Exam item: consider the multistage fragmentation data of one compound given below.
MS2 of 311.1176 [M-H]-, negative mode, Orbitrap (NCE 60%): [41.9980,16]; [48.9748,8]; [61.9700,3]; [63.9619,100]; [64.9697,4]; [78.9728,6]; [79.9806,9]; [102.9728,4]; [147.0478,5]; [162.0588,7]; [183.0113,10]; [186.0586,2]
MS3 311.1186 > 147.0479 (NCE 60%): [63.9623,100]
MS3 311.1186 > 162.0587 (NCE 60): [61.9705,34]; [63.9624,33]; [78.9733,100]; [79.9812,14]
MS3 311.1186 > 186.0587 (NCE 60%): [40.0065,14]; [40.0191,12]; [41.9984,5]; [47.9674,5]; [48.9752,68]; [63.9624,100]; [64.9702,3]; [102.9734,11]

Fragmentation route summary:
C13H19N4O3S- -(C7H8N4O)-> C6H11O2S-
C13H19N4O3S- -(C7H7N3O)-> C6H12NO2S-
Elemental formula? C13H20N4O3S. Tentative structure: O=C(NS(=O)(=O)C1CCCCC1)c1cn(CC2CC2)nn1.
